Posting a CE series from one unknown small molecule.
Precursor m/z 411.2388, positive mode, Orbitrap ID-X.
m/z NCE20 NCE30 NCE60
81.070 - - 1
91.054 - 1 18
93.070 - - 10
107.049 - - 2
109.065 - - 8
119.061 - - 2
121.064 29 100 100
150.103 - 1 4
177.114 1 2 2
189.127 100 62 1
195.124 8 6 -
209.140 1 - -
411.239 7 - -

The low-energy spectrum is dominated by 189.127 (C13H17O+), the high-energy spectrum by 121.064 (C8H9O+).
ADDUCT	[M+H]+
FORMULA	C23H30N4O3
SMILES	COc1ccccc1C1(C(=O)NC2CCCN(c3ccn(C)n3)C2=O)CCCCC1
